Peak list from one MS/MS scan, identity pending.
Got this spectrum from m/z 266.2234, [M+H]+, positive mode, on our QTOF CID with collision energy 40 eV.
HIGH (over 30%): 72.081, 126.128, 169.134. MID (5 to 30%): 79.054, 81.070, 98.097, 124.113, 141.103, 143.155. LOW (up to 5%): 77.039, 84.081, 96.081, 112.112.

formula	C15H27N3O
groups	tertiary amine, urea, piperidine
smiles	CCN1CCCC(CNC(=O)NC2C=CCCC2)C1
name	1-(cyclohex-2-en-1-yl)-3-[(1-ethylpiperidin-3-yl)methyl]urea
